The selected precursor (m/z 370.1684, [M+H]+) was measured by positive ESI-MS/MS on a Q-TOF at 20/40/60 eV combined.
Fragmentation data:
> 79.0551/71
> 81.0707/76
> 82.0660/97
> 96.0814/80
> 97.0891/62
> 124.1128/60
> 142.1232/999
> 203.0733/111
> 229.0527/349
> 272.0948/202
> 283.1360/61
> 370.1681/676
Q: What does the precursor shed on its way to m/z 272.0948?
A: C6H10O
Q: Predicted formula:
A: C19H20FN5O2
Q: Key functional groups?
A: nitrile, urea, benzene ring, morpholine, pyrazole, aryl fluoride
Q: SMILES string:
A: N#Cc1ccc(-n2ccc(NC(=O)N3CCOC(C)(C4CC4)C3)n2)c(F)c1
